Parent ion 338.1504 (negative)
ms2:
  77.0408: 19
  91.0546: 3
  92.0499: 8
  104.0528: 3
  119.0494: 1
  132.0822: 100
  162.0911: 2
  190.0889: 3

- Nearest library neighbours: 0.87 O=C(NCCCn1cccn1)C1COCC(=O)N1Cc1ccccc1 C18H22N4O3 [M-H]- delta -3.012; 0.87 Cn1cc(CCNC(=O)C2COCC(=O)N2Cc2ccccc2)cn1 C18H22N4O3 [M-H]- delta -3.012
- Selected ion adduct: [M-H]-
- Molecular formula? C19H21N3O3
- For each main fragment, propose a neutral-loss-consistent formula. 132.0822 C9H10N-, 92.0499 C6H6N-, 77.0408 C6H5-
- Structure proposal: O=C(NCCc1cccnc1)C1COCC(=O)N1Cc1ccccc1
- Instrument: Bruker timsTOF Pro 2
- Energy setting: 40 eV
- Collision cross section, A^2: 183.0
